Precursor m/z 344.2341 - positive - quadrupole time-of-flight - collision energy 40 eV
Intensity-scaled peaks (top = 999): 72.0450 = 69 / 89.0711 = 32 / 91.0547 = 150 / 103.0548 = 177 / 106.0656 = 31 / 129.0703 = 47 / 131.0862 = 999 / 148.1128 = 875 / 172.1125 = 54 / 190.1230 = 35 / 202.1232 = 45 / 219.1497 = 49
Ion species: [M+H]+. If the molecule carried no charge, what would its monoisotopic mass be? 343.2260. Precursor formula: C20H30N3O2+. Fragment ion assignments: 219.1497 C13H19N2O+; 172.1125 C12H14N+; 148.1128 C10H14N+; 131.0862 C10H11+; 129.0703 C10H9+; 103.0548 C8H7+; 91.0547 C7H7+; 72.0450 C3H6NO+. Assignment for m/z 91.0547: C7H7+. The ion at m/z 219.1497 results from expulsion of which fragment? C7H11NO. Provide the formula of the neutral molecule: C20H29N3O2. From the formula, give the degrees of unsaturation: 8. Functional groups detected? amide; urea; benzene ring. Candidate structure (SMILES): c1ccccc1C1(CNC(=O)CCNC(=O)NC2CCCCC2)CC1.
